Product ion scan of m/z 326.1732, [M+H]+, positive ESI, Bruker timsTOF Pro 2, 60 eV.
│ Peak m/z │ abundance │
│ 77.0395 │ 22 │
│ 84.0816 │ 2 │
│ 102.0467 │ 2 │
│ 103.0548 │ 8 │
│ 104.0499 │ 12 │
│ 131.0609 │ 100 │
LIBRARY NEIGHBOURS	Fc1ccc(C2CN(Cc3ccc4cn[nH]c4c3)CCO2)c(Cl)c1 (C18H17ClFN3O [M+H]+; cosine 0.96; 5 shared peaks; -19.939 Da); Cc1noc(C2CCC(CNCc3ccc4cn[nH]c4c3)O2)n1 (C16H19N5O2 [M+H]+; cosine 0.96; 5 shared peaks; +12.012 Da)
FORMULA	C16H19N7O
FRAGMENTS	131.0609 C8H7N2+, 77.0395 C6H5+
DIAGNOSTIC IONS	84.0816 = tetrahydropyridinium (piperidine type), 77.0395 = phenyl
SMILES	n1cc2cccc(CN3CCCC(n4cnc(C(N)=O)n4)C3)c2[nH]1
